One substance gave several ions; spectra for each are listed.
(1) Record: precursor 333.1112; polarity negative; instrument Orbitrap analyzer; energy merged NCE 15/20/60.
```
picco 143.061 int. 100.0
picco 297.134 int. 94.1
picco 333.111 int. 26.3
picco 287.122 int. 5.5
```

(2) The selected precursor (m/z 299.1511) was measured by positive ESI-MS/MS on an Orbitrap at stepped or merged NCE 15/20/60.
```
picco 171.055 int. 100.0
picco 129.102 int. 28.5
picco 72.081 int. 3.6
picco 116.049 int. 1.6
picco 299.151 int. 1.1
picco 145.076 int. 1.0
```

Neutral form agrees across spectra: 298.1418 from 333.1112 as [M+Cl]-; 298.1438 from 299.1511 as [M+H]+.
- Molecular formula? C16H18N4O2
- Main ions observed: from the [M+Cl]- precursor, 297.134 C16H17N4O2-; 143.061 C9H7N2-
- Assigned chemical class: Carboxylic acids and derivatives / Amino acids, peptides, and analogues
- In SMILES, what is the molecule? O=C(NCC(=O)N1CCCC1)Nc1ccc2cnccc2c1
